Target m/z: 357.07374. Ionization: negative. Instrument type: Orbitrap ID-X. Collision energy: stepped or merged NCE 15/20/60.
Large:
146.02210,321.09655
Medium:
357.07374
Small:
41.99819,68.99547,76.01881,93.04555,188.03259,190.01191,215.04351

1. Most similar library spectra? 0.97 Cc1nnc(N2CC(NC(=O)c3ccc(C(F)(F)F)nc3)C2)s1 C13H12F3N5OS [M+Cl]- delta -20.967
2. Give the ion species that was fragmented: [M+Cl]-
3. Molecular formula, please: C15H13F3N4O
4. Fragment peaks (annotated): 321.09655 C15H12F3N4O-, 215.04351 C9H6F3N2O-, 146.02210 C6H3F3N-
5. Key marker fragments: 41.99819 = cyanate
6. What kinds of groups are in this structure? amide; pyridine; trifluoromethyl
7. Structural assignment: O=C(NC1CN(c2ccccn2)C1)c1ccc(C(F)(F)F)nc1
8. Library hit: N-[1-(pyridin-2-yl)azetidin-3-yl]-6-(trifluoromethyl)pyridine-3-carboxamide
